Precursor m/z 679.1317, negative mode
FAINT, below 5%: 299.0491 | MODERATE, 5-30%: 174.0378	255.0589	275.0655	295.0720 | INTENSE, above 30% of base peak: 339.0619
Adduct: [2M-H]-
Formula: C15H14F2N2O3S
Fragments: 255.0589 C11H9F2N2O3-
Smiles: Cc1nc(-c2cccs2)ccc1C(=O)NC(CC(F)F)C(=O)O
Instrument: Bruker timsTOF Pro 2
Collision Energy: stepped 20/40/60 eV
Ccs: 245.6
